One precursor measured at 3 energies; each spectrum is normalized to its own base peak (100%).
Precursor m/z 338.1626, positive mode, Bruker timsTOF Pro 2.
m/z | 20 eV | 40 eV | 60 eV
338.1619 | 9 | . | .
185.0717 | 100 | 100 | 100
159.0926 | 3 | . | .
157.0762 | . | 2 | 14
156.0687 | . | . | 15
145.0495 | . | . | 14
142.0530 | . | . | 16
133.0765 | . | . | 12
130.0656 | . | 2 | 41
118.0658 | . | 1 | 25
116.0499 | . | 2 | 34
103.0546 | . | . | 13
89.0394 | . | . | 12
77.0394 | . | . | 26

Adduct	[M+H]+
Formula	C18H19N5O2
Smiles	Cc1c(C(=O)NC2CC(O)C2n2cccn2)cnn1-c1ccccc1
